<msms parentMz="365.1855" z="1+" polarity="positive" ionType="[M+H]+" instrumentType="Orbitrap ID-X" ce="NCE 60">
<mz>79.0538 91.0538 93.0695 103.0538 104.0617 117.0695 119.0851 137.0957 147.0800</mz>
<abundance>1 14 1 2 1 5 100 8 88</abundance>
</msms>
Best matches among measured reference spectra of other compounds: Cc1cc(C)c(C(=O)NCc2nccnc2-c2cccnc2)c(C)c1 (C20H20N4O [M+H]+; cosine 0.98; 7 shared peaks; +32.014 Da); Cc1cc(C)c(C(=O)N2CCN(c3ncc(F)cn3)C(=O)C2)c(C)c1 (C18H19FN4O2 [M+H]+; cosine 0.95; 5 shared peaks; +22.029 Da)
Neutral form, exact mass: 364.1787
Formula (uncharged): C22H24N2O3
Formula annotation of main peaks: 147.0800 C10H11O+; 119.0851 C9H11+; 117.0695 C9H9+
Deduced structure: COC(=O)C(Cc1c[nH]c2ccccc12)NC(=O)c1c(C)cc(C)cc1C
